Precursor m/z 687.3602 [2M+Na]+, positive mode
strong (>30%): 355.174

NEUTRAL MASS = 332.1848
FORMULA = C17H24N4O3
PRECURSOR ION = C34H48N8NaO6+
INSTRUMENT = Bruker timsTOF Pro 2
COLLISION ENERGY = 20/40/60 eV combined
CCS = 258.4
